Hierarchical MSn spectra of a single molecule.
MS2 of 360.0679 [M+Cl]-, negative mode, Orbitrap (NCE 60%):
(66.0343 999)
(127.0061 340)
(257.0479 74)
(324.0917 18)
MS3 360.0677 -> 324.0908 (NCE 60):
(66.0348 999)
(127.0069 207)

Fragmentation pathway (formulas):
C18H16Cl2N3O- -(ClH)-> C18H15ClN3O-
Q: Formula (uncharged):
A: C18H16ClN3O
Q: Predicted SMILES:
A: O=C(CC(c1ccccc1)n1cccc1)Nc1ccc(Cl)nc1
Q: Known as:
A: EiM08-39230
